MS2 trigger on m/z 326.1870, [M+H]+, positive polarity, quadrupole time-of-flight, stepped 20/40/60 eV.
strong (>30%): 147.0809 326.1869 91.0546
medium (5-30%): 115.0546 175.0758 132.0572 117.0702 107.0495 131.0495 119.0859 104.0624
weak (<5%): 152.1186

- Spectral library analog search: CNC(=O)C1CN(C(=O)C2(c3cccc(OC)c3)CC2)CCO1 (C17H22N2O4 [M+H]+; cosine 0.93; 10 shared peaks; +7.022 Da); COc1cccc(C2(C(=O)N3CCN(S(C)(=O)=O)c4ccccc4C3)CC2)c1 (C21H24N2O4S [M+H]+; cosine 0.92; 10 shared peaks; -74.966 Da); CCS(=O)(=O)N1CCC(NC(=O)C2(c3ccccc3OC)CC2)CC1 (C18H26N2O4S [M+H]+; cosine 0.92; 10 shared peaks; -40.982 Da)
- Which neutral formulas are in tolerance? C13H29Cl2N5 (-0.9 ppm), C19H23N3O2 (+2.1 ppm), C17H28NO3P (-2.9 ppm), C14H24ClN7 (+4.8 ppm), C11H28ClN7S (-5.6 ppm); 27 CHNOPSFCl formulas within 10 ppm
- Molecular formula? C19H23N3O2
- To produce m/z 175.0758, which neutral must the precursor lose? C8H13N3
- Candidate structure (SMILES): COc1cccc(C2(C(=O)N3CCCC(c4ccn[nH]4)C3)CC2)c1
